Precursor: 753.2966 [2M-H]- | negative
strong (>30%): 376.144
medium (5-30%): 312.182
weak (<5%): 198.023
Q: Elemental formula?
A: C17H23N5O3S
Q: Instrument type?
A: Bruker timsTOF Pro 2
Q: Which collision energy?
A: 40 eV
Q: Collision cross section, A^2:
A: 250.7
